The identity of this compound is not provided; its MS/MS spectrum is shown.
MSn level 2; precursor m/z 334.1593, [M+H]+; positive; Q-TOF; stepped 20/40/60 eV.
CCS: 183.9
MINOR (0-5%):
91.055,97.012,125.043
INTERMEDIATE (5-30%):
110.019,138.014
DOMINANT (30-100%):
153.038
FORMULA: C17H23N3O2S
SMILES: CCc1sc(C(=O)NC(c2nc(C3CC3)no2)C(C)C)cc1C
